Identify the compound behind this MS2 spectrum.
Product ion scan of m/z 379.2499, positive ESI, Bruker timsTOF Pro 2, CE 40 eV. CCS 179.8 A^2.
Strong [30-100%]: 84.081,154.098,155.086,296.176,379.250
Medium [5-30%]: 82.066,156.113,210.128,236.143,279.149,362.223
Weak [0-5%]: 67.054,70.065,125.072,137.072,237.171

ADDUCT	[M+H]+
FORMULA	C23H30N4O
NAME	5-[2-(naphthalen-2-yl)ethyl]-1-(piperidin-4-yl)-octahydro-1H-imidazo[4,5-c]pyridin-2-one
SMILES	O=C1NC2CN(CCc3ccc4ccccc4c3)CCC2N1C1CCNCC1
